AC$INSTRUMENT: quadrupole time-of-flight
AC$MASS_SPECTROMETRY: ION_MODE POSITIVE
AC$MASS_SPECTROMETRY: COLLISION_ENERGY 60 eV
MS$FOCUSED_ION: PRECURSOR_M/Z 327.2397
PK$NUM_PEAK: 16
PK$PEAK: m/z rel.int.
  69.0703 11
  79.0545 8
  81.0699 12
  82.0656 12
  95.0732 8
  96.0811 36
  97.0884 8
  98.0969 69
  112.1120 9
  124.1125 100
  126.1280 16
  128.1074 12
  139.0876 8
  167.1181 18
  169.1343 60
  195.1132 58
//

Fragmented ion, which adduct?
[M+H]+
Deduce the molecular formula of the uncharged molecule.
C16H30N4O3
Structure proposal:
CC1CN(CC2CCN(C(C)C(=O)NC(N)=O)CC2)CC(C)O1
